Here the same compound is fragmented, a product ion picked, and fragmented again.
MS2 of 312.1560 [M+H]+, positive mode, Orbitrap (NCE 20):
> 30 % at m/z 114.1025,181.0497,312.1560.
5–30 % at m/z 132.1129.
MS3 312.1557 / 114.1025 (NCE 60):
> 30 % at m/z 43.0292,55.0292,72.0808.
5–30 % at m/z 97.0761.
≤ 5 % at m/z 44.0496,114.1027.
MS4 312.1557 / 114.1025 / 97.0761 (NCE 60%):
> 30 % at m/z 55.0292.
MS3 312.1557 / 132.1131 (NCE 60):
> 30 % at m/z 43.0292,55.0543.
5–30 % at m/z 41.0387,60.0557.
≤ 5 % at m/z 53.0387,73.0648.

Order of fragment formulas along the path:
C14H22N3O5+, minus C9H10O5 gives C5H12N3+, minus H3N gives C5H9N2+
C14H22N3O5+, minus C9H8O4 gives C5H14N3O+
FORMULA	C14H21N3O5
SMILES	COc1cc(C(=O)OCCCCN=C(N)N)cc(OC)c1O
NAME	Leonurine
